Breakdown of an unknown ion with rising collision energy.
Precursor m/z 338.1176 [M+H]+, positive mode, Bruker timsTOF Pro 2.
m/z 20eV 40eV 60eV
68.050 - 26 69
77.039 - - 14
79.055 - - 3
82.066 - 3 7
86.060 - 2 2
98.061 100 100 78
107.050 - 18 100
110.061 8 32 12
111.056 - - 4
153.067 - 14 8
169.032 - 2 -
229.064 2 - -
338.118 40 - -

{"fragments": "153.067 C7H9N2O2+; 110.061 C6H8NO+; 98.061 C5H8NO+; 77.039 C6H5+; 68.050 C4H6N+", "formula": "C15H19N3O4S", "smiles": "Cc1noc(C)c1CNC(=O)NCc1ccc(S(C)(=O)=O)cc1"}
